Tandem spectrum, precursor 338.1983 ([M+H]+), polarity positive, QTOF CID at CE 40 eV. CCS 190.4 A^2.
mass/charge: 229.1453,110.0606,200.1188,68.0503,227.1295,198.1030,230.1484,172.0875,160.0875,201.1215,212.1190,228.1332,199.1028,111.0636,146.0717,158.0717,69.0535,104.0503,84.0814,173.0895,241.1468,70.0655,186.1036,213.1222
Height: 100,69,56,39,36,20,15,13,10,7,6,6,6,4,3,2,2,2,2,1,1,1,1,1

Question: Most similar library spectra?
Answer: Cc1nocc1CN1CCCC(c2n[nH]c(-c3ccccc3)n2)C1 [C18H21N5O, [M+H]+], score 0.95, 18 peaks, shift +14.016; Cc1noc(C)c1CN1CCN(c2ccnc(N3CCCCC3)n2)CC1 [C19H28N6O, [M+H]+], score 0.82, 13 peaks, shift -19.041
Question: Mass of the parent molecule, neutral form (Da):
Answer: 337.1903
Question: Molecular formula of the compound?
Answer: C19H23N5O
Question: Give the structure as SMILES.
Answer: Cc1noc(C)c1CN1CCCC(c2n[nH]c(-c3ccccc3)n2)C1
Question: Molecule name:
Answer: 1-[(3,5-dimethyl-1,2-oxazol-4-yl)methyl]-3-(5-phenyl-1H-1,2,4-triazol-3-yl)piperidine
